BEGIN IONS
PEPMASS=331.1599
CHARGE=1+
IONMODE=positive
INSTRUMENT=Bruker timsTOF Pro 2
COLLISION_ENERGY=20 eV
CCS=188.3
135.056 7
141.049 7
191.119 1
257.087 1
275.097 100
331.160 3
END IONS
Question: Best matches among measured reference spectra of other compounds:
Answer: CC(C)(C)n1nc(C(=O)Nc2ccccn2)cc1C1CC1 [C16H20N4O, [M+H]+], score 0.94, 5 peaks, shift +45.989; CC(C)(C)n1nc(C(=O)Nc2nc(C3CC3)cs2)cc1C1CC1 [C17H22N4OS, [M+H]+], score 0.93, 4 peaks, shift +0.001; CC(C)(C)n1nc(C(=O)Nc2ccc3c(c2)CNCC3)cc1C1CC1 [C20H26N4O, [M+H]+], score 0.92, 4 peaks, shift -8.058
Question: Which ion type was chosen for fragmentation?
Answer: [M+H]+
Question: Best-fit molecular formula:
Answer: C17H22N4OS
Question: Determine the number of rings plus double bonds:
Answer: 9
Question: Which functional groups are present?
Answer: amide; pyrazole; thiazole
Question: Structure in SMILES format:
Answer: CC(C)(C)n1nc(C2CC2)cc1C(=O)Nc1nc(C2CC2)cs1
